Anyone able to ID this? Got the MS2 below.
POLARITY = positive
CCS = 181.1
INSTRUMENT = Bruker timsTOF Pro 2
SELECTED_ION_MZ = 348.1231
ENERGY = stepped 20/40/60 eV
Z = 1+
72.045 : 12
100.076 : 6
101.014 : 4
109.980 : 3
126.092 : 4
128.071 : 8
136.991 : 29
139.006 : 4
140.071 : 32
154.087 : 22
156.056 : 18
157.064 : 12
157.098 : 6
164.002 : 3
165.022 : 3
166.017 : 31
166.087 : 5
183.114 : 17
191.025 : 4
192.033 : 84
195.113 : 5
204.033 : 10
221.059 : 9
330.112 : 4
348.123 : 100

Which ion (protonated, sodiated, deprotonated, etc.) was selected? [M+H]+
Neutral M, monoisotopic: 347.1149
Which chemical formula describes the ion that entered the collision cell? C16H19ClN5O2+
What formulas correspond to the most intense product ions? 192.033 C9H7ClN3+; 166.017 C7H5ClN3+; 154.087 C8H12NO2+; 140.071 C7H10NO2+; 136.991 C6H2ClN2+
Q: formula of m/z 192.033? C9H7ClN3+
Precursor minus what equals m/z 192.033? C7H12N2O2
Give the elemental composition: C16H18ClN5O2
Anyone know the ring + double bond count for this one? 10
Predicted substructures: amide; lactam; aniline nitrogen; nitrile; pyridine; aryl chloride
Proposed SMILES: CN(C)C(=O)C1CC(=O)N(C2CN(c3ccc(Cl)c(C#N)n3)C2)C1
